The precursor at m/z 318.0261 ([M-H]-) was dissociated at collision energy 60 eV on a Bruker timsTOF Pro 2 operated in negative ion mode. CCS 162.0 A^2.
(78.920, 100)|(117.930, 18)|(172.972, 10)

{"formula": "C11H15BrFN3O2", "fragments": "172.972 C5H6BrN2-, 78.920 Br-", "smiles": "C(C)c1n[nH]c(C(=O)N2CC(F)CC2CO)c1Br"}
